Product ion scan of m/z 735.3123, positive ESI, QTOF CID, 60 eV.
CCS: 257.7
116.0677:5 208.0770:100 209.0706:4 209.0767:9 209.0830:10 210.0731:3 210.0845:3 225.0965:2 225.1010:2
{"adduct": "[2M+H]+", "formula": "C20H21N3O4", "fragments": "209.0706 C13H9N2O+; 208.0770 C14H10NO+", "groups": "amide, methoxy, benzene ring, pyridine, furan", "smiles": "COCC(=O)N(C)CC(=O)NC(c1cccnc1)c1cc2ccccc2o1"}
